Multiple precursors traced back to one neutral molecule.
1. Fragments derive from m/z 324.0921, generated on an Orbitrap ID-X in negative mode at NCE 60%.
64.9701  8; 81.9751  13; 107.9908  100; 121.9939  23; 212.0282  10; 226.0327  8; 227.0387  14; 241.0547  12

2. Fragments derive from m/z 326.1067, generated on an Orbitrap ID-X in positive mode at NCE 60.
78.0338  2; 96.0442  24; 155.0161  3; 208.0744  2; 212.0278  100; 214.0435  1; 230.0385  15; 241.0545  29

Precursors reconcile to 325.0994 from 324.0921 as [M-H]-, 325.0994 from 326.1067 as [M+H]+.
Neutral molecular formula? C16H15N5OS. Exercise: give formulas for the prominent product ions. from the [M-H]- precursor, 241.0547 C12H9N4S-, 227.0387 C11H7N4S-, 212.0282 C11H6N3S-. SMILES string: O=C(CNc1nc(-c2ccccn2)nc2sccc12)NC1CC1.
